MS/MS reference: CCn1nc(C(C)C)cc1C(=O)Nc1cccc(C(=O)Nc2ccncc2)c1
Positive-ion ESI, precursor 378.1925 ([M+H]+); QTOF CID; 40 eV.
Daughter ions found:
95.0603:3%; 96.0444:55%; 135.0557:66%; 137.0713:10%; 137.1076:18%; 146.0241:12%; 157.0887:3%; 163.0878:3%; 165.1027:34%; 170.0599:2%; 173.0716:5%; 184.0764:4%; 185.0832:3%; 186.0667:2%; 228.1126:3%; 238.0976:6%; 240.0775:3%; 256.1089:7%; 284.1398:100%; 378.1921:6%
CCS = 210.8
